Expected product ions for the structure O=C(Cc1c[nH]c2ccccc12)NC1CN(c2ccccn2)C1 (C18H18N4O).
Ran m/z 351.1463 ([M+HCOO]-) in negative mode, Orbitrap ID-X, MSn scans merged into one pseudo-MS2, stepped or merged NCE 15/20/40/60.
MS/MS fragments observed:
41.9983 23 CNO-
44.9976 3
93.0457 14 C5H5N2-
128.0505 8 C9H6N-
130.0661 24 C9H8N-
133.0772 7 C8H9N2-
142.0661 6 C10H8N-
199.0875 6 C12H11N2O-
305.1406 100 C18H17N4O-
